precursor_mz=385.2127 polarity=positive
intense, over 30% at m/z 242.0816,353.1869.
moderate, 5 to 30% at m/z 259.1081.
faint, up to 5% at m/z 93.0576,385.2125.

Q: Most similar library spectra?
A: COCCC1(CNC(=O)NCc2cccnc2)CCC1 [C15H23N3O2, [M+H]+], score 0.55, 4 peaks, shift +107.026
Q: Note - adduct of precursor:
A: [M+H]+
Q: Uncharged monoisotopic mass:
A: 384.2049
Q: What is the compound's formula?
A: C22H28N2O4
Q: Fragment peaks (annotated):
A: 353.1869 C21H25N2O3+, 259.1081 C14H15N2O3+, 242.0816 C14H12NO3+, 93.0576 C6H7N+
Q: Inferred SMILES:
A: COc1ccc(C(=O)NCC2(OC)CCCCC2)cc1OCc1ccncc1
Q: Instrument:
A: Bruker timsTOF Pro 2
Q: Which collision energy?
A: 20 eV
Q: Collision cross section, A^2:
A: 188.4
